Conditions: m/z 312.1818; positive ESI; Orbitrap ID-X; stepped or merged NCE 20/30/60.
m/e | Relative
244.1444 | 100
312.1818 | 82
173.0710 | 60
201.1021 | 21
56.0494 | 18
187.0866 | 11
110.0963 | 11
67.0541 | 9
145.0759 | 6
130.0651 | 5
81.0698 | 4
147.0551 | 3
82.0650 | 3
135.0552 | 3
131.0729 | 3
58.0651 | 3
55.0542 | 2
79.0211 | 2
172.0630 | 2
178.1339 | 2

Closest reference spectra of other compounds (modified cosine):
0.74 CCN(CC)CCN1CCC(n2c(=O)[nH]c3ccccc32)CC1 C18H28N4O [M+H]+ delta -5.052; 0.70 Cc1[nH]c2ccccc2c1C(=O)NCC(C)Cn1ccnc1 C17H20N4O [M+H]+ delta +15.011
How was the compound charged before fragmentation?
[M+H]+
What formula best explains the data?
C17H21N5O
Structural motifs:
tertiary amine, benzene ring, piperidine, imidazole, pyrazole
Report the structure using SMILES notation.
O=c1[nH]c2ccccc2n1C1CCN(CCn2cccn2)CC1
